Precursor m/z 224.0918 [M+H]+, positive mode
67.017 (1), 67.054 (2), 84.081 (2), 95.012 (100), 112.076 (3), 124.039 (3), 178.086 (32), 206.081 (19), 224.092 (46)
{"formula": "C11H13NO4", "fragments": "206.081 C11H12NO3+, 178.086 C10H12NO2+, 95.012 C5H3O2+", "smiles": "O=C(O)C1CCN(C(=O)c2ccco2)CC1", "instrument": "Orbitrap ID-X", "collision_energy": "stepped or merged NCE 20/30/60"}
